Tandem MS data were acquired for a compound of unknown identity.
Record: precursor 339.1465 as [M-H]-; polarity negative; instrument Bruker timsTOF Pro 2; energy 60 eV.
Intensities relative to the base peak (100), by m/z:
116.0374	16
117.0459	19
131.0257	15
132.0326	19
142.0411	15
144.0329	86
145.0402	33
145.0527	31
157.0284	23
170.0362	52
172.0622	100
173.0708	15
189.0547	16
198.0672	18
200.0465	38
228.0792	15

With [M-H]- as the ion type, we get M = 339.1465 + 1.0073 = 340.1538.
The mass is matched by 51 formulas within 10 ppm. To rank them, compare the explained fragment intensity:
C18H20N4O3 +0.7 ppm, 100%
C11H20N10OS -1.3 ppm, 100%
C12H21N8O2P +3.7 ppm, 100%
C16H25N2O4P -4.2 ppm, 100%
C11H17FN10O2 +5.2 ppm, 100%
Tied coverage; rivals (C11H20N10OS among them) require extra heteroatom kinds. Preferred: C18H20N4O3, +0.7 ppm, RDBE 11.
Fragment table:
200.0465 C10H6N3O2-, loss of C8H13NO
170.0362 C9H4N3O-, loss of C9H15NO2
145.0402 C8H5N2O-, loss of C10H14N2O2
144.0329 C8H4N2O-, loss of C10H15N2O2
132.0326 C7H4N2O-, loss of C11H15N2O2
These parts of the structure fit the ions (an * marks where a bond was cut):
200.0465 *CN(C)C(=O)c1ccc2[nH]c(=O)n(*)c2c1
132.0326 *c1ccc2[nH]c(=O)n(*)c2c1
In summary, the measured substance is O=C(c1ccc2[nH]c(=O)n(C3CC3)c2c1)N(C)Cc1conc1CC, of composition C18H20N4O3.
